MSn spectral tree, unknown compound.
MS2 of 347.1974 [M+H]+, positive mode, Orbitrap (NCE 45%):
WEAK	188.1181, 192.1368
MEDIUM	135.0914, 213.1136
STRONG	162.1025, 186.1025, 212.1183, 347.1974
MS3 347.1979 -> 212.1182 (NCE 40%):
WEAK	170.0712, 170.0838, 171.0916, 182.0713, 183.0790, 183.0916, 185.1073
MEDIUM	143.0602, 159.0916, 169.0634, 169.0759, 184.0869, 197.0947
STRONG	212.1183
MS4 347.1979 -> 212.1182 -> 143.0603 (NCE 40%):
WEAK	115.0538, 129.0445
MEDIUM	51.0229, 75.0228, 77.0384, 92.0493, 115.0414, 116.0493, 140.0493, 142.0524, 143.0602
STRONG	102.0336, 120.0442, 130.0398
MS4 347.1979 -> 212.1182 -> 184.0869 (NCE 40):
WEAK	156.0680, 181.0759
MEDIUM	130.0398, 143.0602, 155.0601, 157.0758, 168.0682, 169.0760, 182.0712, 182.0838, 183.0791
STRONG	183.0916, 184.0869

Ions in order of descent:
C20H23N6+ -(C7H9N3)-> C13H14N3+ -(C4H7N)-> C9H7N2+
C20H23N6+ -(C7H9N3)-> C13H14N3+ -(C2H4)-> C11H10N3+
Which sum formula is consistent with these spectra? C20H22N6. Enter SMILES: Cc1nc2ccccc2nc1N1CCN(c2ncnc3c2CCC3)CC1.
